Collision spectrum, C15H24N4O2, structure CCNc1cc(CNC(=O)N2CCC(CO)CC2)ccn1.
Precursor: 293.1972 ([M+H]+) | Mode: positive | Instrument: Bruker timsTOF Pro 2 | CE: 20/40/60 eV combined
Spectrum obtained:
80.050 2 C5H6N+
107.061 3 C6H7N2+
108.069 16 C6H8N2+
116.107 5 C6H14NO+
133.040 5 C7H5N2O+
136.100 2 C8H12N2+
150.067 38 C7H8N3O+
176.083 2 C9H10N3O+
178.099 100 C9H12N3O+
293.198 79 C15H25N4O2+
CCS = 169.9
